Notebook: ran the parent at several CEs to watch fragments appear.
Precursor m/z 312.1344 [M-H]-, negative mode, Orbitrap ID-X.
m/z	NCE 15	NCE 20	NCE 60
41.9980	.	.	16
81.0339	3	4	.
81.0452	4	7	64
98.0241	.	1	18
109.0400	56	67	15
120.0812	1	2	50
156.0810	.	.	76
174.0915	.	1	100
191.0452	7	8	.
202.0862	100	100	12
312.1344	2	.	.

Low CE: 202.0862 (C12H12NO2-) most intense. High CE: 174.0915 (C11H12NO-) most intense.
- Elemental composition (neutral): C17H19N3O3
- Structural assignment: c1(C=NNC(=O)CCC(=O)Nc2ccc(C)cc2C)ccco1
